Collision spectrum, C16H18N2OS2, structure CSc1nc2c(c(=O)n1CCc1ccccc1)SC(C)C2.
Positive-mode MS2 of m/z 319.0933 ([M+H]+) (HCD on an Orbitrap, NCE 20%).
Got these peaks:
Tall, >30%	105.0697, 319.0934
Medium, 5-30%	215.0308, 180.9843
Short, <5%	240.9877
